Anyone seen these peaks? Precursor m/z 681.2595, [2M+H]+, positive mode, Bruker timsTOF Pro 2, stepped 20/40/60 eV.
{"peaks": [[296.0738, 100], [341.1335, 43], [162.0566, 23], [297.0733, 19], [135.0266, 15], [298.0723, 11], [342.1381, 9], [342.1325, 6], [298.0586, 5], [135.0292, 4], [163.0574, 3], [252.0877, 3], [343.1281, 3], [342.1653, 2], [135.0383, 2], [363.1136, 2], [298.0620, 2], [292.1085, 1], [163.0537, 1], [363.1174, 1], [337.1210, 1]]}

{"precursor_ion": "C38H41N4O4S2+", "formula": "C19H20N2O2S", "rdbe": "11", "smiles": "Cc1ccc(NC(=O)C2CSc3ccccc32)c(C(=O)N(C)C)c1"}
